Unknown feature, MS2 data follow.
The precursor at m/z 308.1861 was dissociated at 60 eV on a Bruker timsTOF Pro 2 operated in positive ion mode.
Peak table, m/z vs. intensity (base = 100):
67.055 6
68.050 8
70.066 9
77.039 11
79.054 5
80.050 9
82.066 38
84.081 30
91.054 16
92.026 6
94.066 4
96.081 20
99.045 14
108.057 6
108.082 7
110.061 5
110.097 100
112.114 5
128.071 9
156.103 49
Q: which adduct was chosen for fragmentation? [M+H]+. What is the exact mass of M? 307.1784. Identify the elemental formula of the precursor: C17H26NO4+. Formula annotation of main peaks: 156.103 C8H14NO2+, 110.097 C7H12N+, 96.081 C6H10N+, 84.081 C5H10N+, 82.066 C5H8N+. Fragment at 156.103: C8H14NO2+. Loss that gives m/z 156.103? C9H12O2. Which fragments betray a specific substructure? 84.081 = tetrahydropyridinium (piperidine type), 77.039 = phenyl. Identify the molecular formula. C17H25NO4. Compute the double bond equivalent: 6. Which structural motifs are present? ester, methoxy, tertiary amine, benzene ring, piperidine. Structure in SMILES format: CCOC(=O)C1CCCN(CCOc2cccc(OC)c2)C1.
